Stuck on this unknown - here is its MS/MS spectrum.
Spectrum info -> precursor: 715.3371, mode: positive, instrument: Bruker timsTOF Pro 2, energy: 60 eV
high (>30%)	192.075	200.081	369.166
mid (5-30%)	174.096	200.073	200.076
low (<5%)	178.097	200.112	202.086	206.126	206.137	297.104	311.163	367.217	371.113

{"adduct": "[2M+Na]+", "formula": "C16H22N6O3", "smiles": "Cc1noc(C2CC(O)CN2C(=O)Nc2ccc(C(C)(C)C)nn2)n1"}
